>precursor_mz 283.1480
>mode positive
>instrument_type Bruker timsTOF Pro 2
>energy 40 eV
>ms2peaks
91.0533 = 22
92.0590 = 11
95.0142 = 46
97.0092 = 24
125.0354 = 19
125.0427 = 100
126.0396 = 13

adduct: [M+H]+
candidate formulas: C14H22N2O2S (+1.9 ppm), C19H19FO (-4.5 ppm), C13H27ClO2S (-4.6 ppm), C16H20F2O2 (-8.6 ppm); 21 CHNOPSFCl formulas within 10 ppm
formula: C14H22N2O2S
smiles: CCc1ccsc1CNC(=O)CNC(=O)C(C)(C)C
